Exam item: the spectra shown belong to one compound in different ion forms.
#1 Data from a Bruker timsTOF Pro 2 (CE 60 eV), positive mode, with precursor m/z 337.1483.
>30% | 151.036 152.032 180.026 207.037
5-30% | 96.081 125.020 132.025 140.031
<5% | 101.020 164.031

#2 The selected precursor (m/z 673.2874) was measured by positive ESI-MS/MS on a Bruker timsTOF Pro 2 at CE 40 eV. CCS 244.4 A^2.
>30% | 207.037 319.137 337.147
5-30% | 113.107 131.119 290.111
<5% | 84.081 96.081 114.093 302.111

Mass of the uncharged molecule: 336.1410 from 337.1483 as [M+H]+; 336.1401 from 673.2874 as [2M+H]+.
{"formula": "C16H18F2N4O2", "fragments": "from the [2M+H]+ precursor, 337.147 C16H19F2N4O2+, 319.137 C16H17F2N4O+, 131.119 C6H15N2O+, 113.107 C6H13N2+", "smiles": "NCC1(O)CCN(C(=O)c2c[nH]nc2-c2c(F)cccc2F)CC1"}
